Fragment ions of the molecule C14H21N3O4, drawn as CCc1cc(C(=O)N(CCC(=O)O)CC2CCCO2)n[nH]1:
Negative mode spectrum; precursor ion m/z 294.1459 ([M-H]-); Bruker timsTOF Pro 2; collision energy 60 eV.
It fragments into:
(95.062,100)[C5H7N2-] (93.046,12)[C5H5N2-] (80.038,23)[C4H4N2-] (71.014,3)[C3H3O2-] (65.015,2)[C3HN2-]
Collision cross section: 173.3
